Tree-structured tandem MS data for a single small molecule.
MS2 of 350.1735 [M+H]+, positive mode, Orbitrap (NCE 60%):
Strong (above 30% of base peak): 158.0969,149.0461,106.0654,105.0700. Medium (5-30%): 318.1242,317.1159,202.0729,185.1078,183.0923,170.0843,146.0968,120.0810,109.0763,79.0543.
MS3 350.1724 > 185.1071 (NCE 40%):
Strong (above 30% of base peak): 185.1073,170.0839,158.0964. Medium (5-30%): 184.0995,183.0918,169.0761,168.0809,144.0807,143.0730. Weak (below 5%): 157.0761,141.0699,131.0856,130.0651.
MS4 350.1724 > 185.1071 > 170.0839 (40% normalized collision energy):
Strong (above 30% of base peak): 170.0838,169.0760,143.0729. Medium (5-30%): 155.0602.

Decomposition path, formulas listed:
C18H20N7O+ -(C6H7N5O)-> C12H13N2+ -(CH3)-> C11H10N2+
1. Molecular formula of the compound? C18H19N7O
2. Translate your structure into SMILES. Cc1ccc(C)c(-n2ncc(Nc3nc4c(cnn4C)c(=O)[nH]3)c2C)c1
